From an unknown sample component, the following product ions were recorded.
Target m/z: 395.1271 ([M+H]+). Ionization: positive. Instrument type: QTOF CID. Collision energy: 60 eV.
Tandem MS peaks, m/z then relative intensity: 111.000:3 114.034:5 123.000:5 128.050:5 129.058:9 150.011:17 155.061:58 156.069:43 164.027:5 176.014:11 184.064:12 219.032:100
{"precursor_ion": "C21H20ClN4O2+", "formula": "C21H19ClN4O2", "rdbe": "14", "groups": "amide, lactam, benzene ring, pyrazole, aryl chloride", "smiles": "Cc1cc(C(=O)Nc2ccc3c(c2)C(=O)N(C)CC3)nn1-c1cccc(Cl)c1"}
